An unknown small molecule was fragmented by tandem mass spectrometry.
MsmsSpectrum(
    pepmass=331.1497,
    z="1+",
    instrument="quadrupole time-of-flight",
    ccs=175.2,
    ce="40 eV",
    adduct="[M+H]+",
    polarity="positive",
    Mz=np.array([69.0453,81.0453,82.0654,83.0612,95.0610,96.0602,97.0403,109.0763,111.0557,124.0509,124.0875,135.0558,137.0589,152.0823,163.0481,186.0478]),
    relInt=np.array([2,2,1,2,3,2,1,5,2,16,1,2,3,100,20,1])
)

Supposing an [M+H]+ ion, M works out to 331.1497 - 1.0073 = 330.1424 Da.
Of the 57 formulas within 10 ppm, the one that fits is C13H17F3N6O (+2.5 ppm, RDBE 7).
Peak-by-peak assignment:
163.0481 C6H6F3N2+, loss of C7H12N4O
152.0823 C7H10N3O+, loss of C6H8F3N3
124.0509 C5H6N3O+, loss of C8H12F3N3
109.0763 C6H9N2+, loss of C7H9F3N4O
Cleaved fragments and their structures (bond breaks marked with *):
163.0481 *Cc1cc(C(F)(F)F)nn1C
152.0823 *C(=O)Nc1cn(C)nc1CC
124.0509 *C(=O)Nc1cn(C)nc1*
109.0763 *c1cn(C)nc1CC
Verdict: CCc1nn(C)cc1NC(=O)NCc1cc(C(F)(F)F)nn1C (formula C13H17F3N6O).
